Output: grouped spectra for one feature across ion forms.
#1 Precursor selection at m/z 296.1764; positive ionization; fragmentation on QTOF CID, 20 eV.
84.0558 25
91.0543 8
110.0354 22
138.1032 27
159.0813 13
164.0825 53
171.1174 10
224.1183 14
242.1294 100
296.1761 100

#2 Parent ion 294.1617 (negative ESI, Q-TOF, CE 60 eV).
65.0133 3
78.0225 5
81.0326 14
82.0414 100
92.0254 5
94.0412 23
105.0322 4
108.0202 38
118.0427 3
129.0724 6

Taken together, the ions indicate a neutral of 295.1691 from 296.1764 as [M+H]+, 295.1690 from 294.1617 as [M-H]-.
Candidate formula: C18H21N3O
Main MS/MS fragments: from the [M-H]- precursor, 129.0724 C10H9-; 108.0202 C4H2N3O-; 94.0412 C4H4N3-; 92.0254 C4H2N3-; 82.0414 C3H4N3-
Suggested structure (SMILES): O=C(CC1CC1c1ccccc1)Nc1ccnn1CC1CC1
